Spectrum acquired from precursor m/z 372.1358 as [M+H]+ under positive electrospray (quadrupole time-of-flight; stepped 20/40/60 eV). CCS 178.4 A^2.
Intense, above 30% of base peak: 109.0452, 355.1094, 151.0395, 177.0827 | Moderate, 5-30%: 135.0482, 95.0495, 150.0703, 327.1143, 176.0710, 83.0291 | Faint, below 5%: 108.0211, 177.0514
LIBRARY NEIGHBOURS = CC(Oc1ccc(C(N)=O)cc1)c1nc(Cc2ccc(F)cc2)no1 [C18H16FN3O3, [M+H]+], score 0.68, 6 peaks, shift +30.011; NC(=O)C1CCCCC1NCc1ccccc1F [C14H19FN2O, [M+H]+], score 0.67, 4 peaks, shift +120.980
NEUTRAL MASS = 371.1281
FORMULA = C19H18FN3O4
FRAGMENTS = 355.1094 C19H16FN2O4+, 177.0827 C10H10FN2+, 151.0395 C8H7O3+, 109.0452 C7H6F+, 95.0495 C6H7O+
GROUPS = amide; methoxy; benzene ring; aryl fluoride
NAME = 2-(1-{3-[(4-fluorophenyl)methyl]-1,2,4-oxadiazol-5-yl}ethoxy)-4-methoxybenzamide
SMILES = COc1ccc(C(N)=O)c(OC(C)c2nc(Cc3ccc(F)cc3)no2)c1
